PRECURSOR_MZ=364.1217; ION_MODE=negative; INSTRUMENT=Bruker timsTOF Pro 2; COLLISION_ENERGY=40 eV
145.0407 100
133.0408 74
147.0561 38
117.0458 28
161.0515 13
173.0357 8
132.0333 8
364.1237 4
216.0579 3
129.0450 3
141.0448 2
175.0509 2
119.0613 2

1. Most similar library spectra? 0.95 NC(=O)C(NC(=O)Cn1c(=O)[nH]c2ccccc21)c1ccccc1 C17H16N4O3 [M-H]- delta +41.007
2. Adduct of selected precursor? [M-H]-
3. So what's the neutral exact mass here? 365.1288
4. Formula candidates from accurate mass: C10H18F2N9O2P (+0.2 ppm), C19H16FN5O2 (+0.5 ppm), C11H17F6N5O2 (+0.9 ppm), C16H17F2N5O3 (-2.7 ppm), C14H24F5NS2 (+5.3 ppm); 84 CHNOPSFCl formulas within 10 ppm
5. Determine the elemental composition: C19H16FN5O2
6. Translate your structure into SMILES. O=C(Cn1c(=O)[nH]c2ccccc21)NCc1ccc(-n2ccnc2)c(F)c1
